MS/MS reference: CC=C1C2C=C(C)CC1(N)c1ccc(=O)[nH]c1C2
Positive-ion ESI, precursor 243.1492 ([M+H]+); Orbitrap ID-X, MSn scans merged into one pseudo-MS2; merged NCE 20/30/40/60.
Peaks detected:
154.0650 163
184.0756 205
196.0756 154
197.0834 283
198.0912 233
210.0913 167
211.0992 268
226.1226 999
